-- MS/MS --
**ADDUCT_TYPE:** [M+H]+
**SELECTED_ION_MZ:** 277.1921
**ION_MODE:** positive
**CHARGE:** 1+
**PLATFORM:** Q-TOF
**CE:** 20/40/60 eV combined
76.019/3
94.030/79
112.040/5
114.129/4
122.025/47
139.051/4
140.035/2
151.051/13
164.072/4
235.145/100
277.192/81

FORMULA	C16H24N2O2
NAME	2-(3,3-diethylazetidine-1-carbonyl)-5-(propan-2-yloxy)pyridine
SMILES	CCC1(CC)CN(C(=O)c2ccc(OC(C)C)cn2)C1
